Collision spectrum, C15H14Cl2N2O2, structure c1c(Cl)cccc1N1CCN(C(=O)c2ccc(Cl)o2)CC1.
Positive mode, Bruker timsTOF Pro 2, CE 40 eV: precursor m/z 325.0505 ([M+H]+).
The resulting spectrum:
LARGE: 128.974 [C5H2ClO2+]
MEDIUM: 72.984 [C3H2Cl+]	198.032 [C9H9ClNO2+]
SMALL: 154.042 [C8H9ClN+]	172.016 [C7H7ClNO2+]	282.009 [C13H10Cl2NO2+]
CCS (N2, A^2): 176.9
